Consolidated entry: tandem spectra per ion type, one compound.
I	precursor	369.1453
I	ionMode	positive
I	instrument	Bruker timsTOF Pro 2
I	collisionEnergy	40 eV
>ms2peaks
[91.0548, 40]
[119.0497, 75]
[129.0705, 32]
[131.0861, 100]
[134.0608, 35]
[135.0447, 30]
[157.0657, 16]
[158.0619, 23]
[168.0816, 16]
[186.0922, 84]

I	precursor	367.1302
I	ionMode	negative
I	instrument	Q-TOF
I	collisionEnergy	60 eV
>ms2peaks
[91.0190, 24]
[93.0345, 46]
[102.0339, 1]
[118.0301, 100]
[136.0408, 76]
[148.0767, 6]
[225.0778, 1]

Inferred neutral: 368.1380 from 369.1453 as [M+H]+, 368.1375 from 367.1302 as [M-H]-
Which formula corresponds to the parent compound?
C20H20N2O5
Assigned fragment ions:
from the [M-H]- precursor, 148.0767 C9H10NO-, 136.0408 C7H6NO2-, 118.0301 C7H4NO-, 93.0345 C6H5O-, 91.0190 C6H3O-
Compound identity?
2-(1-{3-[(2-carbamoylphenoxy)methyl]phenyl}-N-cyclopropylformamido)acetic acid
Structure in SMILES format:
NC(=O)c1ccccc1OCc1cccc(C(=O)N(CC(=O)O)C2CC2)c1
